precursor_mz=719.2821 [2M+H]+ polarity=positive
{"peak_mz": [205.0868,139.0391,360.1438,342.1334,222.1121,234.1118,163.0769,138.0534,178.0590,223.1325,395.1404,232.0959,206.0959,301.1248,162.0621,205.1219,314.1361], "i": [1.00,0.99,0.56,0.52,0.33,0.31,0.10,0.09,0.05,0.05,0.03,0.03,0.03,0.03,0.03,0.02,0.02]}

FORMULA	C19H21NO6
FRAGMENTS	360.1438 C19H22NO6+; 205.0868 C12H13O3+; 139.0391 C7H7O3+
RDBE	10
SMILES	Cc1oc(CNC(=O)CCc2ccc3c(c2)OCCCO3)cc1C(=O)O
INSTRUMENT	Bruker timsTOF Pro 2
COLLISION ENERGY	40 eV
CCS	253.7
